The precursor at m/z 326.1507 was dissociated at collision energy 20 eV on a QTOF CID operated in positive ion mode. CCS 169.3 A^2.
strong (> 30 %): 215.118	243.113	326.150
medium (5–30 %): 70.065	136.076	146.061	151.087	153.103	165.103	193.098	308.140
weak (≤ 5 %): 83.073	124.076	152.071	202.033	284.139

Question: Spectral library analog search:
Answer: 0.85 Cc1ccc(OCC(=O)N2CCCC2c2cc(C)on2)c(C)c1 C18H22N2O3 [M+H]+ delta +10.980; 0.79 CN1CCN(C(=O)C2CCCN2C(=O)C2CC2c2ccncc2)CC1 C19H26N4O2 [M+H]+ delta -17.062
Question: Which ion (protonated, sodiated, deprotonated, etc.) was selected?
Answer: [M+H]+
Question: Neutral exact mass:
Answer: 325.1426
Question: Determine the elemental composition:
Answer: C18H19N3O3
Question: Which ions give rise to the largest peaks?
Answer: 243.113 C14H15N2O2+; 215.118 C13H15N2O+; 193.098 C10H13N2O2+; 151.087 C8H11N2O+; 146.061 C9H8NO+
Question: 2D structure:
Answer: Cc1cc(C2CCCN2C(=O)COc2ccc(CC#N)cc2)no1
